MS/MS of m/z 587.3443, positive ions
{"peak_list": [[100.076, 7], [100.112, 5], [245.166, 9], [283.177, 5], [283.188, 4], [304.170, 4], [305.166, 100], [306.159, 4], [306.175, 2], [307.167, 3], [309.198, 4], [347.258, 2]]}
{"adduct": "[2M+Na]+", "neutral_mass": "282.1766", "formula": "C15H26N2OS", "rdbe": "4", "groups": "lactam; tertiary amine; thioether; pyrrolidine", "smiles": "O=C1CC2(CCN(CCSC3CCCCC3)C2)CN1", "name": "7-[2-(cyclohexylsulfanyl)ethyl]-2,7-diazaspiro[4.4]nonan-3-one", "instrument": "Bruker timsTOF Pro 2", "collision_energy": "20/40/60 eV combined", "ccs": "247.9"}
